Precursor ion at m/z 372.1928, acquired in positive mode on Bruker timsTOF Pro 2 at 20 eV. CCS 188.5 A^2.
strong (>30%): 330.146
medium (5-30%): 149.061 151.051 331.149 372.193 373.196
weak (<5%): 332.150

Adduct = [M+H]+
Formula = C20H25N3O4
Smiles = CC(C)Oc1ccc(CNC(=O)N(C)Cc2ccc3c(c2)OCCO3)cn1
